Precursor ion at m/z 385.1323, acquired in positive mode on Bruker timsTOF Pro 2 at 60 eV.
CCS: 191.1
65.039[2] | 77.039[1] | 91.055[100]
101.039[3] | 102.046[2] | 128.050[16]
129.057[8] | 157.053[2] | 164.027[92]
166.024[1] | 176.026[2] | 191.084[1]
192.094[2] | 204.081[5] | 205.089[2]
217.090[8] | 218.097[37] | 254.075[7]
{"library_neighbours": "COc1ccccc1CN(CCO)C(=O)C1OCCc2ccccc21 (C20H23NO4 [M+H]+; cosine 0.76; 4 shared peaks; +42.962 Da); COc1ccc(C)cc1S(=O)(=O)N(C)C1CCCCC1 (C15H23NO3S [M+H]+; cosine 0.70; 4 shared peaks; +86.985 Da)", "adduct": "[M+H]+", "neutral_mass": "384.1241", "candidate_formulas": "C17H22F2N4S2 (-1.0 ppm), C21H21ClN2O3 (+2.5 ppm), C15H23ClF2N2O5 (-3.5 ppm), C17H19F3N4OS (+4.8 ppm), C14H26ClN2O6P (+8.6 ppm); 136 CHNOPSFCl formulas within 10 ppm", "formula": "C21H21ClN2O3", "fragments": "164.027 C9H7ClN+, 128.050 C9H6N+, 91.055 C7H7+", "rdbe": "12", "smiles": "CC(CN(Cc1ccccc1)C(=O)Cc1c[nH]c2cc(Cl)ccc12)C(=O)O"}
